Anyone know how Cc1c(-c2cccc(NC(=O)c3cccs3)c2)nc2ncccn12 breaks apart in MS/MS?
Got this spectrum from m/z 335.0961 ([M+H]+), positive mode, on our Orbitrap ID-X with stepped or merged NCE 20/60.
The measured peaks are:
# peak_mz | relative abundance | Annotation
335.0960 | 999 | C18H15N4OS+
110.9898 | 414 | C5H3OS+
251.0930 | 160 | C14H11N4O+
208.0871 | 144 | C13H10N3+
224.1059 | 75 | 
226.0979 | 40 | 
197.0947 | 40 | 
223.0979 | 39 | C13H11N4+
207.0793 | 29 | 
